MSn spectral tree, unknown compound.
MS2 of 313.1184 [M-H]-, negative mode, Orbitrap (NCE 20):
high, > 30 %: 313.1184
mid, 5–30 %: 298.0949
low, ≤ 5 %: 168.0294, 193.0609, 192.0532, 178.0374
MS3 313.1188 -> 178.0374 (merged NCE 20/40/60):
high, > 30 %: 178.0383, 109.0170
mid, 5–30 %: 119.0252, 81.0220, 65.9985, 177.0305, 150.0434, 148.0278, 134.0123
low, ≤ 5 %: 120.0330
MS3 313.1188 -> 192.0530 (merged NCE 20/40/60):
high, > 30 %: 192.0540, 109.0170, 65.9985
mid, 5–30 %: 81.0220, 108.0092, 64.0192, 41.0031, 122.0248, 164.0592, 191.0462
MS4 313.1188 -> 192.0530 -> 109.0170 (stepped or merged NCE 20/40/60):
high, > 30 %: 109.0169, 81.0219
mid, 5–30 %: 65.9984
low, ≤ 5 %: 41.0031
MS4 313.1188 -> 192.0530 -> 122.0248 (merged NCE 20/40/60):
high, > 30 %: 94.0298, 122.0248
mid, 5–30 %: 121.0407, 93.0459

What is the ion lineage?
C17H17N2O4- -(C9H11O)-> C8H6N2O3-
C17H17N2O4- -(C8H9O)-> C9H8N2O3- -(C4H5NO)-> C5H3NO2-
C17H17N2O4- -(C8H9O)-> C9H8N2O3- -(C3H4NO)-> C6H4NO2-
State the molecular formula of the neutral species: C17H18N2O4
Structure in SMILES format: C1CN(C(=O)c2cc(=O)c(OC)c[nH]2)CC(c2ccccc2)O1
